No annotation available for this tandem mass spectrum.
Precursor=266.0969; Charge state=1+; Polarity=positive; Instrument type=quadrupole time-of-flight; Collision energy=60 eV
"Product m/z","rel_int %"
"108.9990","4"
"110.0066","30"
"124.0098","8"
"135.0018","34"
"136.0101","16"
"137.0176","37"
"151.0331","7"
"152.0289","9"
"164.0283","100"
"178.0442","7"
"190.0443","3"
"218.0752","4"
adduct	[M+H]+
precursor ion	C12H16N3O2S+
formula	C12H15N3O2S
groups	alcohol, aniline nitrogen, piperidine, thiophene, pyrimidine
smiles	OCC1CN(c2ncnc3sccc23)CCC1O
